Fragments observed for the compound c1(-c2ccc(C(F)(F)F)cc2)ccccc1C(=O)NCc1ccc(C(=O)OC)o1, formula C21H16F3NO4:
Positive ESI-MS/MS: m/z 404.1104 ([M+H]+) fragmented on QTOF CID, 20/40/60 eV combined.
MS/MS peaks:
* 79.0186 -> 9;
* 83.0499 -> 4;
* 111.0447 -> 21;
* 127.0196 -> 4;
* 139.0395 -> 50;
* 152.0624 -> 5;
* 201.0517 -> 23;
* 221.0584 -> 3;
* 249.0528 -> 100;
* 364.0993 -> 3;
* 372.0848 -> 24;
* 384.1056 -> 6;
* 390.0950 -> 4;
* 404.1108 -> 5
